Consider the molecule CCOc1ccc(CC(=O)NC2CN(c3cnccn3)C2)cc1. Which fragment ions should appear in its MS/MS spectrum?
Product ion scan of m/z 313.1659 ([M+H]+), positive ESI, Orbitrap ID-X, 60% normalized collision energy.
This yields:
56.0492;45 C3H6N+ | 80.0491;51 C5H6N+ | 81.0444;64 C4H5N2+ | 97.0393;68 C4H5N2O+ | 107.0488;441 C7H7O+
107.0600;271 C6H7N2+ | 108.0553;295 C5H6N3+ | 133.0632;45 C7H7N3+ | 133.0759;41 | 134.0710;1000 C7H8N3+
135.0549;38 | 135.0801;86 C9H11O+
